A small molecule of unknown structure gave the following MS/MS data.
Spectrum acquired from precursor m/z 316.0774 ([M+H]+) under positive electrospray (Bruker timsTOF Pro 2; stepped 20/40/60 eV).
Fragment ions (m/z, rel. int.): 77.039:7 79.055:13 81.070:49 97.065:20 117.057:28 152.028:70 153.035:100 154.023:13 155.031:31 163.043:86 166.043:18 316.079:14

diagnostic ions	77.039 = phenyl
formula	C14H18ClNO3S
rdbe	6
smiles	O=S(=O)(CCC1CCCO1)N1CCc2c(Cl)cccc21
name	4-chloro-1-[2-(oxolan-2-yl)ethanesulfonyl]-2,3-dihydro-1H-indole
